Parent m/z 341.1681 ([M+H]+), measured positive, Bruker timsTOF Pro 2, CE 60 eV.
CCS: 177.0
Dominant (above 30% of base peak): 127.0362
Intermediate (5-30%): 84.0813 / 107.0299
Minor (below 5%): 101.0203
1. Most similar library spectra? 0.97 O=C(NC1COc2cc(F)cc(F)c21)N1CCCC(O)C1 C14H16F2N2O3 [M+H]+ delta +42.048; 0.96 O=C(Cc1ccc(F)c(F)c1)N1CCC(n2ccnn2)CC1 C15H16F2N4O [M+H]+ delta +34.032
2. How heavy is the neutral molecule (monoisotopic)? 340.1598
3. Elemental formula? C17H22F2N2O3
4. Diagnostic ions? 84.0813 = tetrahydropyridinium (piperidine type)
5. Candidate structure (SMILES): CCOC(=O)N(C)C1CCN(C(=O)Cc2cc(F)ccc2F)CC1
